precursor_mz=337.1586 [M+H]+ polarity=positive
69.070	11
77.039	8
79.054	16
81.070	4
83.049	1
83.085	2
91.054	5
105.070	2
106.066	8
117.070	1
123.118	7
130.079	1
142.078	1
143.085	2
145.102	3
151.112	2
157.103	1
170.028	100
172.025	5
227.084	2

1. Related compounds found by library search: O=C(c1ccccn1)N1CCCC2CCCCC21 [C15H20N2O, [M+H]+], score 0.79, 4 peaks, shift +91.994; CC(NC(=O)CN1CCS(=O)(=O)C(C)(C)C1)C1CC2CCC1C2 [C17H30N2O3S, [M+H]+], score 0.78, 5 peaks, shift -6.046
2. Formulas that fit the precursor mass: C17H21F5O (+0.2 ppm), C17H24N2O3S (+1.7 ppm), C19H25ClO3 (+6.3 ppm), C10H21FN8O2S (+6.3 ppm), C17H24F4S (-6.4 ppm); 50 CHNOPSFCl formulas within 10 ppm
3. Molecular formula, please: C17H24N2O3S
4. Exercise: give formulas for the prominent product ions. 170.028 C7H8NO2S+; 106.066 C7H8N+; 79.054 C6H7+; 77.039 C6H5+; 69.070 C5H9+
5. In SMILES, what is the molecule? C(=O)(NCc1cccc(S(N)(=O)=O)c1)C1C(C=C(C)C)C1(C)C
6. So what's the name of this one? 2,2-dimethyl-3-(2-methylprop-1-en-1-yl)-N-[(3-sulfamoylphenyl)methyl]cyclopropane-1-carboxamide
7. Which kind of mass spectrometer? Bruker timsTOF Pro 2
8. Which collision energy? 40 eV
9. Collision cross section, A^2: 178.8
